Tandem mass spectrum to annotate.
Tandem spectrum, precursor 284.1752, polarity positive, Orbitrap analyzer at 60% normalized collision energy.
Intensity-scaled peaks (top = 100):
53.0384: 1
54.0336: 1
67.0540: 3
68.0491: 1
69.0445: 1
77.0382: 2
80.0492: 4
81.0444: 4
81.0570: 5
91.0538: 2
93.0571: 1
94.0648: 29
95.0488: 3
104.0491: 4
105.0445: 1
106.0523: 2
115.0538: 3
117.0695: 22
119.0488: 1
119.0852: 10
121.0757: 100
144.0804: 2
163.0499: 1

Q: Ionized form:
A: [M+H]+
Q: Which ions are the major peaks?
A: 121.0757 C7H9N2+, 117.0695 C9H9+, 94.0648 C6H8N+
Q: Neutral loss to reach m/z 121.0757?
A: C10H13NO
Q: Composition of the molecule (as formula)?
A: C17H21N3O
Q: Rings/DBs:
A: 9
Q: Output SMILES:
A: CCc1cccc(CC(=O)NC2CCCc3cn[nH]c32)c1
